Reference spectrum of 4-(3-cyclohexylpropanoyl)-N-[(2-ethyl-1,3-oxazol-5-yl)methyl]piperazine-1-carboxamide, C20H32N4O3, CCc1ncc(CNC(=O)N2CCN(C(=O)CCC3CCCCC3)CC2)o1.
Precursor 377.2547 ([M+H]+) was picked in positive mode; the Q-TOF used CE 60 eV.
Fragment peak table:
MAJOR: 82.066 [C5H8N+], 87.092 [C4H11N2+], 93.071 [C7H9+], 110.061 [C6H8NO+] | MODERATE: 77.039 [C6H5+], 79.055 [C6H7+], 113.072 [C5H9N2O+], 121.102 [C9H13+]
